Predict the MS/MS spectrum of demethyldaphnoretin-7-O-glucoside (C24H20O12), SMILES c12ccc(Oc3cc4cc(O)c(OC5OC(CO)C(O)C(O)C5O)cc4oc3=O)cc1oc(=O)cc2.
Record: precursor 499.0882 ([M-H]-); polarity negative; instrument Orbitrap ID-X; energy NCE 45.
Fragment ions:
# dominant
337.035 [C18H9O7-]
# intermediate
192.006 [C9H4O5-]
# minor
190.998 [C9H3O5-] / 281.045 / 309.040 [C17H9O6-] / 336.027 [C18H8O7-]
